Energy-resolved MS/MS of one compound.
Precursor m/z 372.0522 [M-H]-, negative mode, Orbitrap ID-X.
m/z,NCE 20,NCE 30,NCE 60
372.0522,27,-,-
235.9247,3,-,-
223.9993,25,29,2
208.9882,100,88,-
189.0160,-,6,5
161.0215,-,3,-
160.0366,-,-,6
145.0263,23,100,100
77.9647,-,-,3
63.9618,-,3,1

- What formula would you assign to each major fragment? 145.0263 C7H4F3-
- What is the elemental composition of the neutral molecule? C16H14F3NO4S
- What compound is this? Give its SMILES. O=C(O)C(Cc1ccccc1)NS(=O)(=O)c1ccccc1C(F)(F)F
